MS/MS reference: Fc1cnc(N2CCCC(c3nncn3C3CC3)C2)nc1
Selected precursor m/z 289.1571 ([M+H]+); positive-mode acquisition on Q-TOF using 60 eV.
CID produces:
productMz: [97.020,113.051,114.047,138.047,140.063,152.063,164.062,178.078]
intensity: [31,35,28,29,100,30,48,41]
Ion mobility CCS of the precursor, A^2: 161.3
